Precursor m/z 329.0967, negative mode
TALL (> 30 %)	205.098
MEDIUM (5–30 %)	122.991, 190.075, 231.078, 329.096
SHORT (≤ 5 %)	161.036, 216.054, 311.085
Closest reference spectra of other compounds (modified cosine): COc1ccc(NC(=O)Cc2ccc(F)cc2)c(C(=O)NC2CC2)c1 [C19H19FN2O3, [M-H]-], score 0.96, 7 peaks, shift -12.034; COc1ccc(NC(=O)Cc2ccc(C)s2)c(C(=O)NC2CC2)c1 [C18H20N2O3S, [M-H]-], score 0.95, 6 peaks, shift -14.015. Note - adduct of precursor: [M-H]-. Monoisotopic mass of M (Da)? 330.1038. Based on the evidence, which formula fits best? C17H18N2O3S. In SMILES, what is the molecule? COc1ccc(NC(=O)Cc2cccs2)c(C(=O)NC2CC2)c1. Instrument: Bruker timsTOF Pro 2. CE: 20 eV. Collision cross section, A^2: 181.5.
